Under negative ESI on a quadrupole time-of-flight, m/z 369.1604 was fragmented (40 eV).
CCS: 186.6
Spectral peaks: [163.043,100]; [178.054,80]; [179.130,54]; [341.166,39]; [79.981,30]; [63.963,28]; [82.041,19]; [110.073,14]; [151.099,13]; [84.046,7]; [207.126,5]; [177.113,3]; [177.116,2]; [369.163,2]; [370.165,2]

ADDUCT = [M-H]-
FORMULA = C16H26N4O4S
NAME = N-[1-(1-ethyl-1H-pyrazol-5-yl)-2-oxopiperidin-3-yl]-2-(oxolan-2-yl)ethane-1-sulfonamide
SMILES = C1(CCS(=O)(=O)NC2CCCN(c3ccnn3CC)C2=O)CCCO1
